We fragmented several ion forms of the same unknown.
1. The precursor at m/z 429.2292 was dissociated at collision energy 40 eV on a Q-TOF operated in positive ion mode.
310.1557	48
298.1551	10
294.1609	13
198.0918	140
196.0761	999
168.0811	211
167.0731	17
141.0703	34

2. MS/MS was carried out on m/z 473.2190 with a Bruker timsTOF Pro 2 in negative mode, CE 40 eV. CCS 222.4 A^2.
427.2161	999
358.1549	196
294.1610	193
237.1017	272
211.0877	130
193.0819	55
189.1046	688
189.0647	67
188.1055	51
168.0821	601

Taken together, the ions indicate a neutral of 428.2219 from 429.2292 as [M+H]+, 428.2208 from 473.2190 as [M+HCOO]-.
Determine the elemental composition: C26H28N4O2. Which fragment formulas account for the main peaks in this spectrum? from the [M+HCOO]- precursor, 427.2161 C26H27N4O2-, 294.1610 C18H20N3O-, 211.0877 C13H11N2O-, 189.1046 C11H13N2O-, 168.0821 C12H10N-. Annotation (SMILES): Cc1nc(-c2ccccc2)ccc1C(=O)N1CCN(CC(=O)NCc2ccccc2)CC1.
